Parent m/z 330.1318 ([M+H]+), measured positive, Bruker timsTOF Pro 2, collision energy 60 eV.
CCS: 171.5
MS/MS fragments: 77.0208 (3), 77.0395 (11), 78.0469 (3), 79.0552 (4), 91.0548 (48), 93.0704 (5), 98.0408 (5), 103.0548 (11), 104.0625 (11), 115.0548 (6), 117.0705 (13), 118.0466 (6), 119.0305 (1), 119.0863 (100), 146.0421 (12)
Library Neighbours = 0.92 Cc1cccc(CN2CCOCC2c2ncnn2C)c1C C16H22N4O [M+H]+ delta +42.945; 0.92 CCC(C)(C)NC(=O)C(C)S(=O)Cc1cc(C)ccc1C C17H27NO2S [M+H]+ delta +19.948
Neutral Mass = 329.1239
Formula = C16H18F3NO3
Fragments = 104.0625 C8H8+; 103.0548 C8H7+; 91.0548 C7H7+
Diagnostic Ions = 91.0548 = benzyl/tropylium
Groups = carboxylic acid; amide; benzene ring; pyrrolidine; trifluoromethyl
Smiles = Cc1ccc(C)c(CC(=O)N2CCC(C(=O)O)(C(F)(F)F)C2)c1
Name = 1-[2-(2,5-dimethylphenyl)acetyl]-3-(trifluoromethyl)pyrrolidine-3-carboxylic acid
